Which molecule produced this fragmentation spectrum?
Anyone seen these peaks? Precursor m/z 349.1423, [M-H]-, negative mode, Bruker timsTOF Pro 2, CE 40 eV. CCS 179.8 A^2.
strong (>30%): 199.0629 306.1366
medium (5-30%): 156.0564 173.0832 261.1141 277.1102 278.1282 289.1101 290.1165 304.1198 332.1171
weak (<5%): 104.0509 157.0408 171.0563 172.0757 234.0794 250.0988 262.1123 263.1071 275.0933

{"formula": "C18H18N6O2", "smiles": "c1c(NC(=O)c2ccc(CNC(N)=O)cc2)cccc1-c1n[nH]c(C)n1", "name": "4-[(carbamoylamino)methyl]-N-[3-(5-methyl-1H-1,2,4-triazol-3-yl)phenyl]benzamide"}
